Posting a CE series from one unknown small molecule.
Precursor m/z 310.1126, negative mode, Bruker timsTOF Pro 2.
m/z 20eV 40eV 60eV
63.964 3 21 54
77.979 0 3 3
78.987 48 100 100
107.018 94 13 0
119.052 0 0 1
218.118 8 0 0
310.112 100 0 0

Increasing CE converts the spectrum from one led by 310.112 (C15H20NO4S-) to one led by 78.987 (CH3O2S-).
{"adduct": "[M-H]-", "fragments": "107.018 C3H7O2S-, 78.987 CH3O2S-, 63.964 O2S-", "formula": "C15H21NO4S", "name": "2-(ethanesulfonyl)-N-{[(2R,3S)-2-phenyloxolan-3-yl]methyl}acetamide", "smiles": "CCS(=O)(=O)CC(=O)NCC1CCOC1c1ccccc1"}
